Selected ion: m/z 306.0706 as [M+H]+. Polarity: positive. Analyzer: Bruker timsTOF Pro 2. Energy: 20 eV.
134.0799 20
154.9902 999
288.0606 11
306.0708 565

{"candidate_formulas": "C13H14ClF2NO3 (+1.0 ppm), C8H12ClN7O4 (-2.0 ppm), C9H15F3NO5P (-2.2 ppm), C12H11F4N3S (+7.7 ppm), C9H18F2NO4PS (-9.5 ppm); 57 CHNOPSFCl formulas within 10 ppm", "formula": "C13H14ClF2NO3", "rdbe": "6", "groups": "amide; phenol; alcohol; benzene ring; piperidine; aryl chloride", "smiles": "O=C(c1cc(O)ccc1Cl)N1CCC(F)(F)C(CO)C1"}
